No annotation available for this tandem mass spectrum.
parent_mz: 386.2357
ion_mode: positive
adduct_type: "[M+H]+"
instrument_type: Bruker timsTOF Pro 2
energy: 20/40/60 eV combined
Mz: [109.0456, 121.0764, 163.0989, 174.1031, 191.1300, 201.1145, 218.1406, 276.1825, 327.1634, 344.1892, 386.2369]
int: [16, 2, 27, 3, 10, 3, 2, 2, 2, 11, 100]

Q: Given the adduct [M+H]+, what is the neutral mass? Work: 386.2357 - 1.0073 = 385.2284 Da.
Taking C21H28FN5O from the 41 candidates at 10 ppm (+1.6 ppm error, RDBE 10).
MS2 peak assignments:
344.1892 C18H23FN5O+, loss of propene (C3H6)
174.1031 C10H12N3+, loss of C11H17FN2O
109.0456 C7H6F+, loss of C14H23N5O; fluorobenzyl
Observed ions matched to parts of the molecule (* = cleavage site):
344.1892 *N(Cc1cccc(F)c1)C(=O)c1nc(C)c(C)c(N2CCC(N)C2)n1
174.1031 *c1nc(C)c(C)c(N2CCC(*)C2)n1
109.0456 *Cc1cccc(F)c1
Answer: C21H28FN5O, Cc1nc(C(=O)N(Cc2cccc(F)c2)C(C)C)nc(N2CCC(N)C2)c1C
